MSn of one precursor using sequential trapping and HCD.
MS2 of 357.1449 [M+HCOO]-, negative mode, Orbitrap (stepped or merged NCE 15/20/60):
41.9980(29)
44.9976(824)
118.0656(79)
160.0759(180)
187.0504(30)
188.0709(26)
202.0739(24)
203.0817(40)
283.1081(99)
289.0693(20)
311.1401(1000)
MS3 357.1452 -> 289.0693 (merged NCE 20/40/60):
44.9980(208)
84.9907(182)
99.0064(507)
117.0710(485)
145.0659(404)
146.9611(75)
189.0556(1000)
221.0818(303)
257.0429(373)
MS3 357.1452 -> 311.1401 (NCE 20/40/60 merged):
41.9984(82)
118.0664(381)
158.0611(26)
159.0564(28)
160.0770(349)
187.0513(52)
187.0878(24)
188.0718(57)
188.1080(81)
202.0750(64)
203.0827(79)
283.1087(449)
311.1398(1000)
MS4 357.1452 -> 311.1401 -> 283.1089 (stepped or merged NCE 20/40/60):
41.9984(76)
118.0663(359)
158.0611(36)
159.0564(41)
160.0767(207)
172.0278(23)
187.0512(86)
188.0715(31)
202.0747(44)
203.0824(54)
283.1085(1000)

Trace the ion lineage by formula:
C19H21N2O5- -(CH2O2)-> C18H19N2O3- -(C2H4)-> C16H15N2O3-
Formula	C18H20N2O3
Smiles	c1cc(NC(C)=O)ccc1C1(C(=O)NCc2ccco2)CCC1
Name	1-(4-ACETAMIDOPHENYL)-N-[(FURAN-2-YL)METHYL]CYCLOBUTANE-1-CARBOXAMIDE
